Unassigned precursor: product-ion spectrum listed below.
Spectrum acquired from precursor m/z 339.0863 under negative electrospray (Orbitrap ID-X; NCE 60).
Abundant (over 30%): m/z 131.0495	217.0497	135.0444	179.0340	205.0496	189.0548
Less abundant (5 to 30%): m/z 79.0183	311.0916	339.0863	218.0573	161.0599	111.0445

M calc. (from [M-H]-): 339.0863 + 1.0073 = 340.0936 Da
5 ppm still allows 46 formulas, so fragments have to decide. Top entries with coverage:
C9H14F2N6O6 -2.1 ppm, 100%
C17H18F2O3S -2.6 ppm, 100%
C19H16O6 -3.3 ppm, 100%
C10H18FN4O6P -3.6 ppm, 100%
C17H15F3O4 +3.9 ppm, 93%
Result: C19H16O6 (-3.3 ppm, RDBE 12). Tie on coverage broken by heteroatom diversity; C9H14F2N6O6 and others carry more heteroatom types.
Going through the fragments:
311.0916 C18H15O5-, loss of carbon monoxide (CO)
218.0573 C12H10O4-, loss of C7H5O2
217.0497 C12H9O4-, loss of C7H6O2
205.0496 C11H9O4-, loss of C8H6O2
189.0548 C11H9O3-, loss of C8H6O3
161.0599 C10H9O2-, loss of C9H6O4
135.0444 C8H7O2-, loss of C11H8O4
79.0183 C5H3O-, loss of C14H12O5
Superclass/class: Homoisoflavonoids
Thus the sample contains Methylophiopogonone A (C19H16O6), drawn as Cc1c(O)c(C)c2occ(Cc3ccc4c(c3)OCO4)c(=O)c2c1O.
